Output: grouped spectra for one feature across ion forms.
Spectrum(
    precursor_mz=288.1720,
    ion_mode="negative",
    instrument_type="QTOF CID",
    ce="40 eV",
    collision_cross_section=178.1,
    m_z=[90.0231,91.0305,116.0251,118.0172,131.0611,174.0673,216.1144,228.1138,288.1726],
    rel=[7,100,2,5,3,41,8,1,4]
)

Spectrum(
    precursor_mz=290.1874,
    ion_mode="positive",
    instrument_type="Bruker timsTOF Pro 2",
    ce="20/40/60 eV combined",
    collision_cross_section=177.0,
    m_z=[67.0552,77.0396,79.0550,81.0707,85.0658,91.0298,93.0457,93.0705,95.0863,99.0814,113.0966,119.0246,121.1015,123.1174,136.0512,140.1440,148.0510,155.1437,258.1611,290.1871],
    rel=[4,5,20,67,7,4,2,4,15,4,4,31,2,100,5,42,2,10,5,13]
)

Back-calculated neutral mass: 289.1793 from 288.1720 as [M-H]-; 289.1801 from 290.1874 as [M+H]+.
formula: C16H23N3O2
fragments: from the [M+H]+ precursor, 140.1440 C9H18N+; 123.1174 C9H15+; 119.0246 C6H3N2O+; 81.0707 C6H9+; 79.0550 C6H7+
smiles: CCC1(CC)C(NC(=O)c2c[nH]c(C#N)c2)C(C)C1OC
